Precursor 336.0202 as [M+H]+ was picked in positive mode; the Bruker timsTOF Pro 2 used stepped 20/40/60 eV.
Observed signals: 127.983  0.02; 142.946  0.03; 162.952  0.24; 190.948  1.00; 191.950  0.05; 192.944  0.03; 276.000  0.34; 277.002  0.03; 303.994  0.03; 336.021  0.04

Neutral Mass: 335.0127
Formula: C13H12Cl2FNO4
Smiles: c1c(F)c(Cl)cc(Cl)c1C(=O)N1CC(O)CC1C(=O)OC
